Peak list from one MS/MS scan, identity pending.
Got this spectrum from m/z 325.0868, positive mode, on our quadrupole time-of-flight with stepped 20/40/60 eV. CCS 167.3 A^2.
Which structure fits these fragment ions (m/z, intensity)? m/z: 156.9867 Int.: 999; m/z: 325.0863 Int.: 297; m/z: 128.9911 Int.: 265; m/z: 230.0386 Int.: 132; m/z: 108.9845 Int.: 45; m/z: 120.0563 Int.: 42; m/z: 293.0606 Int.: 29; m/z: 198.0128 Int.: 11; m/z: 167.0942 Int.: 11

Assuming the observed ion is [M+H]+, M is 325.0868 - 1.0073 = 324.0795 Da.
Elemental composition C14H14ClFN4O2 (+1.8 ppm, RDBE 9), picked from 83 formulas within 10 ppm.
Assigned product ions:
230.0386 C10H10ClFNO2+, loss of C4H5N3
156.9867 C7H3ClFO+, loss of C7H12N4O
128.9911 C6H3ClF+, loss of C8H12N4O2
108.9845 C6H2Cl+, loss of C8H13FN4O2
Identified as 5-[(2S,4R)-1-(2-chloro-4-fluorobenzoyl)-4-methoxypyrrolidin-2-yl]-1H-1,2,4-triazole (C14H14ClFN4O2); SMILES: COC1CC(c2ncn[nH]2)N(C(=O)c2ccc(F)cc2Cl)C1
